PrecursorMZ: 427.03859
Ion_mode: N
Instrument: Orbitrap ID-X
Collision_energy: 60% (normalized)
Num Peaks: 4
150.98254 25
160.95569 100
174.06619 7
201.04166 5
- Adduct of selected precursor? [M+Cl]-
- Which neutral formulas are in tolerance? C9H16Cl2F2N8O3 (+0.4 ppm), C19H18Cl2N2O3 (-0.7 ppm), C11H18F2N2O9S (-2.3 ppm), C13H21ClF3N2O2PS (-2.6 ppm); 100 CHNOPSFCl formulas within 5 ppm
- Elemental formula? C19H18Cl2N2O3
- Ring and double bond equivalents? 11
- Which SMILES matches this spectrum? O=C(COc1ccc(Cl)cc1Cl)Nc1cccc(N2CCCCC2=O)c1
